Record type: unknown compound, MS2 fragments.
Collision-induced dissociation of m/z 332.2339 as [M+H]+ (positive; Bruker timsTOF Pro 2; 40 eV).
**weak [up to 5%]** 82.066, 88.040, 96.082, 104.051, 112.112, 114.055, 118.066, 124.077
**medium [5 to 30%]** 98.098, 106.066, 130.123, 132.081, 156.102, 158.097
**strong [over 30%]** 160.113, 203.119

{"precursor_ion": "C19H30N3O2+", "fragments": "203.119 C12H15N2O+, 160.113 C11H14N+, 158.097 C11H12N+, 156.102 C8H14NO2+, 132.081 C9H10N+, 130.123 C7H16NO+, 106.066 C7H8N+, 98.098 C6H12N+", "formula": "C19H29N3O2", "groups": "methoxy, aniline nitrogen, urea, benzene ring, piperidine", "smiles": "COC1CN(C(=O)NC2CCN(c3ccccc3)CC2)CCC1C"}
